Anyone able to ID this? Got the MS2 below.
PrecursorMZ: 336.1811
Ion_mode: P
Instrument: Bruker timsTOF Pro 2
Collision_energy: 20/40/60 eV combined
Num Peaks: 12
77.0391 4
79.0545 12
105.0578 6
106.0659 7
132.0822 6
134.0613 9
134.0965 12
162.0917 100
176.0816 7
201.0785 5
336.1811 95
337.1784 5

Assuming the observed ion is [M+H]+, M is 336.1811 - 1.0073 = 335.1738 Da.
Q: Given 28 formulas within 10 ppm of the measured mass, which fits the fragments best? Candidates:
C19H21N5O -2.3 ppm, 97%
C16H22FN5O2 -5.8 ppm, 97%
C17H26N3O2P -7.3 ppm, 97%
C18H26ClN3O -7.8 ppm, 97%
C14H21N7O3 +9.7 ppm, 97%
Same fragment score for C19H21N5O and C14H21N7O3; reported formula C19H21N5O (error -2.3 ppm, RDBE 12).
Fragment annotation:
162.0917 C10H12NO+, loss of C9H10N4
134.0965 C9H12N+, loss of C10H10N4O
134.0613 C8H8NO+, loss of C11H14N4
106.0659 C7H8N+, loss of C12H14N4O
79.0545 C6H7+, loss of C13H15N5O
Substructures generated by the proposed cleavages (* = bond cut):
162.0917 *C(=O)c1ccc(N(C)CC)cc1
134.0965 *c1ccc(N(C)CC)cc1
134.0613 *C(=O)c1ccc(N(*)C)cc1
106.0659 *c1ccc(N(*)C)cc1
The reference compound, CCN(C)c1ccc(C(=O)Nc2ccc(-c3nncn3C)cc2)cc1, has the formula C19H21N5O.
